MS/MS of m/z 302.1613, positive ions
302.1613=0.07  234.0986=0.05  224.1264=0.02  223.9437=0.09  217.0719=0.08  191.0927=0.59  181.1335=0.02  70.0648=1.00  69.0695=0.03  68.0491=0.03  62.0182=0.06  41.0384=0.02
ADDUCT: [M+H]+
FORMULA: C15H19N5O2
FRAGMENTS: 234.0986 C10H12N5O2+, 217.0719 C10H9N4O2+, 191.0927 C9H11N4O+, 70.0648 C4H8N+, 69.0695 C5H9+
SMILES: N#Cc1nccnc1OC1CCN(C(=O)NC2CCCC2)C1
INSTRUMENT: Orbitrap ID-X
COLLISION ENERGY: merged NCE 20/30/60
